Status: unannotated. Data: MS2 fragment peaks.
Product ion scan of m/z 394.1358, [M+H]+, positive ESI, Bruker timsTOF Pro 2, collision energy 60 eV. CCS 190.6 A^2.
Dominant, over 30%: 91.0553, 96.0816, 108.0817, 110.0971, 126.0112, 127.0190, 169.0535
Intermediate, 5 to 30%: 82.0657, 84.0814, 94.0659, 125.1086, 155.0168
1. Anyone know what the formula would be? C19H24ClN3O2S
2. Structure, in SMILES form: Cc1ccc(S(=O)(=O)NCC2CCCN(Cc3ncccc3Cl)C2)cc1
